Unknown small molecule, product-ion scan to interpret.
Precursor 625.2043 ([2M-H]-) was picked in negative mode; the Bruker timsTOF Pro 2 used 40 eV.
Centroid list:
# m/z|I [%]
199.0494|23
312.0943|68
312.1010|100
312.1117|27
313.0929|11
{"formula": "C16H15N3O4", "smiles": "Cc1noc(C23CC(CN2C(=O)c2cccc(C(=O)O)c2)C3)n1", "name": "3-[1-(3-methyl-1,2,4-oxadiazol-5-yl)-2-azabicyclo[2.1.1]hexane-2-carbonyl]benzoic acid"}
